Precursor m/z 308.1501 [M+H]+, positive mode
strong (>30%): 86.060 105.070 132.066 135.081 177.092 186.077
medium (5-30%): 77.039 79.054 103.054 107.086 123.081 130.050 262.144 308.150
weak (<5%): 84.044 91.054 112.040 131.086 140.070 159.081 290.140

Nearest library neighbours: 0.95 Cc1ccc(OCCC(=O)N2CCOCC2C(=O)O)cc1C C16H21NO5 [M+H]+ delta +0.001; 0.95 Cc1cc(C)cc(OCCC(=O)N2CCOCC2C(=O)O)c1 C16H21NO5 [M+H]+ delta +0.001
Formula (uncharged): C16H21NO5
Peak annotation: 186.077 C8H12NO4+, 177.092 C11H13O2+, 135.081 C9H11O+, 132.066 C5H10NO3+, 130.050 C5H8NO3+, 105.070 C8H9+, 86.060 C4H8NO+, 79.054 C6H7+
What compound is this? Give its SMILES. Cc1cccc(OCCC(=O)N2CCOCC2C(=O)O)c1C
MS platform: Bruker timsTOF Pro 2
CE: stepped 20/40/60 eV
CCS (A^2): 175.1
